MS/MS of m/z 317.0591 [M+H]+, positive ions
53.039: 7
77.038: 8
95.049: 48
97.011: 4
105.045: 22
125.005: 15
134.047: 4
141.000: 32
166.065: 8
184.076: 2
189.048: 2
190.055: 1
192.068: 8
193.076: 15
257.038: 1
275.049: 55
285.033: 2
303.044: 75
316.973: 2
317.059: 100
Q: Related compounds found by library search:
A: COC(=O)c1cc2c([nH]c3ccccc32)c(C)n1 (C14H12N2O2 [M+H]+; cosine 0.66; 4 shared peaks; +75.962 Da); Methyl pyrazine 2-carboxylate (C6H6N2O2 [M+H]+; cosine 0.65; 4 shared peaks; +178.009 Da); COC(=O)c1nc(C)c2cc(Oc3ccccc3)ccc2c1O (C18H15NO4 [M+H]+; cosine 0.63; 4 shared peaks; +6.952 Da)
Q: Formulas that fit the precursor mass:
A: C15H12N2O4S (+0.1 ppm), C8H18ClN4O3PS (-2.4 ppm), C12H13FN2O5S (-3.5 ppm), C11H19F2O2PS2 (-4.4 ppm); 41 CHNOPSFCl formulas within 5 ppm
Q: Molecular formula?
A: C15H12N2O4S
Q: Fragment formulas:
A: 303.044 C14H11N2O4S+; 275.049 C13H11N2O3S+; 141.000 C6H5O2S+
Q: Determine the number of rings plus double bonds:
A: 11
Q: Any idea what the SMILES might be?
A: COC(=O)c1ccc2c(ccn2S(=O)(=O)c2ccccc2)n1
Q: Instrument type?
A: Orbitrap ID-X
Q: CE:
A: merged NCE 15/20/30/60
